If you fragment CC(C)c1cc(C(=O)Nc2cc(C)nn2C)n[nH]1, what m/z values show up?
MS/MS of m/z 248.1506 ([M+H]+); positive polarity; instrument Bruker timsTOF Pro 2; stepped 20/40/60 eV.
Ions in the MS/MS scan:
Major (30-100%): m/z 112.0873 137.0715 248.1515
Moderate (5-30%): m/z 69.0448 94.0527 122.0479 138.0684
Minor (0-5%): m/z 97.0634 111.0919 113.0716
